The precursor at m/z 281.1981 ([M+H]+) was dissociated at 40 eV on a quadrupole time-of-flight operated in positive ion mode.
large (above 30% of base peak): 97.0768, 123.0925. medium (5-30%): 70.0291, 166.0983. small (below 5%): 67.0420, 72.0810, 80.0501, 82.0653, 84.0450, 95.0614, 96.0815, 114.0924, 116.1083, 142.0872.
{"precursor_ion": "C14H25N4O2+", "formula": "C14H24N4O2", "groups": "urea, pyrazole", "smiles": "Cc1c(C(C)NC(=O)N2CCCOC(C)C2)cnn1C"}
